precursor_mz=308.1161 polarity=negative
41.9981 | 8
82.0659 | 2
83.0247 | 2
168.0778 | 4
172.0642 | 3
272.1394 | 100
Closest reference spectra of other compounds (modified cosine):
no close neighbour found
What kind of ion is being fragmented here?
[M+Cl]-
Best-fit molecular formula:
C15H19N3O2
Main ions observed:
272.1394 C15H18N3O2-; 168.0778 C7H10N3O2-; 41.9981 CNO-
Write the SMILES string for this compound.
CC(Nc1cc(=O)n(C(C)C)c(=O)[nH]1)c1ccccc1
Known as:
Mavacamten
Instrument:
Orbitrap ID-X
Energy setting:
NCE 15/20/60 merged
